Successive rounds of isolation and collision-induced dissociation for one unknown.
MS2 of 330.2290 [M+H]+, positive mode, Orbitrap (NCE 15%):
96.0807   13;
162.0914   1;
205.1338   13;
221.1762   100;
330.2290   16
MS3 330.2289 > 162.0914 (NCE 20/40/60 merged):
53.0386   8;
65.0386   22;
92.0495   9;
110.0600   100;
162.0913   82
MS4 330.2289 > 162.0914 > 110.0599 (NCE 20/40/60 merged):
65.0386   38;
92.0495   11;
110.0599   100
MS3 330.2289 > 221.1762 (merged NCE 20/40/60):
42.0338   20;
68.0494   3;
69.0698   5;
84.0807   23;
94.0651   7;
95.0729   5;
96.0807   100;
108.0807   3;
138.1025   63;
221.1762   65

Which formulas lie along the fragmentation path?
C18H28N5O+ -(C8H16N4)-> C10H12NO+ -(C4H4)-> C6H8NO+
C18H28N5O+ -(C6H7NO)-> C12H21N4+
Formula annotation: C18H27N5O
Q: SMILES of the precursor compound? c1(C)cccnc1OC1CCN(Cc2nnc(C(C)C)n2C)CC1
